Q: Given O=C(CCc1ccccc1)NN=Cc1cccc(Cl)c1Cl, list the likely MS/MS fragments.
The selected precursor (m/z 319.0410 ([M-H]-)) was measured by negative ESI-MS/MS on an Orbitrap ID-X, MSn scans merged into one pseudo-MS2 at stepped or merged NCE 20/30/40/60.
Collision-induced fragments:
319.041 | 100 <C16H13Cl2N2O->; 41.998 | 13 <CNO->; 52.019 | 10 <C3H2N->; 182.979 | 7; 130.066 | 4 <C9H8N->; 148.076 | 4 <C9H10NO->; 126.011 | 3
